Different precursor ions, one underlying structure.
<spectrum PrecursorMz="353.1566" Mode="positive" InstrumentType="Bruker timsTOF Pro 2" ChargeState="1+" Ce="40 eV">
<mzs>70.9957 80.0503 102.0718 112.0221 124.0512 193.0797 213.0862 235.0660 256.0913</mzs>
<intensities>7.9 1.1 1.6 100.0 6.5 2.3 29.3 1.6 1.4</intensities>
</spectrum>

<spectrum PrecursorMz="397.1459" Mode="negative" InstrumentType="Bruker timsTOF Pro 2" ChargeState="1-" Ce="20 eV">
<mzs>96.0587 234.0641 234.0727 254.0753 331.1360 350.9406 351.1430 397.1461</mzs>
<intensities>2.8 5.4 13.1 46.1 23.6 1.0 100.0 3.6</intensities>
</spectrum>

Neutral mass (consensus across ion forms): 352.1493 from 353.1566 as [M+H]+; 352.1477 from 397.1459 as [M+HCOO]-
FORMULA	C15H21FN6OS
FRAGMENTS	from the [M+HCOO]- precursor, 351.1430 C15H20FN6OS-
SMILES	Cc1nc(CN2CC(F)CC2CNC(=O)Nc2cnn(C)c2)cs1
